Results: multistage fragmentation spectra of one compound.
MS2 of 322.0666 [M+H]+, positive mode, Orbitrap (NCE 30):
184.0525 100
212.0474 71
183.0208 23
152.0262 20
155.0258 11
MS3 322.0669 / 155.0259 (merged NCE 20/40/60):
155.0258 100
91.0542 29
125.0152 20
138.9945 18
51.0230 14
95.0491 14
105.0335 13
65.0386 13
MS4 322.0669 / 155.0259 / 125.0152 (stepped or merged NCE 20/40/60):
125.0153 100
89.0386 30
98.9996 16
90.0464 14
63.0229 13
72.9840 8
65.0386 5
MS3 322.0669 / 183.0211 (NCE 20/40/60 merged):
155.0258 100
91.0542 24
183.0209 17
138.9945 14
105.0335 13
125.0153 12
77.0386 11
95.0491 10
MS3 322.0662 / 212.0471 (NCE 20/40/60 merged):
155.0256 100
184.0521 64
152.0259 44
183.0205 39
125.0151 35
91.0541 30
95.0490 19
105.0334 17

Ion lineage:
C16H17ClNO2S+, minus C8H9NOS gives C8H8ClO+, minus CH2O gives C7H6Cl+
C16H17ClNO2S+, minus C7H9NS gives C9H8ClO2+
C16H17ClNO2S+, minus C6H6S gives C10H11ClNO2+
Question: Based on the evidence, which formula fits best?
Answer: C16H16ClNO2S
Question: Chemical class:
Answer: Organic acids and derivatives > Carboxylic acids and derivatives > Amino acids, peptides, and analogues
Question: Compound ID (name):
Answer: clopidogrel
Question: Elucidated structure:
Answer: COC(=O)C(c1ccccc1Cl)N1CCc2sccc2C1
